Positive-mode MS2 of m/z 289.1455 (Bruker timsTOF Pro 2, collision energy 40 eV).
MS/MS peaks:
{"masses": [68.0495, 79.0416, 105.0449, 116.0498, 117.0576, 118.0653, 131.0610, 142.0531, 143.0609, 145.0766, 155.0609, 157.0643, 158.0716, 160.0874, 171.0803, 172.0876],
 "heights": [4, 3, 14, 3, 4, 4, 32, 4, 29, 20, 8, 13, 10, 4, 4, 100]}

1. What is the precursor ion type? [M+H]+
2. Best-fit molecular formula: C18H16N4
3. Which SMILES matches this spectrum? C#Cc1cccc(NCc2cn(C)nc2-c2cccnc2)c1
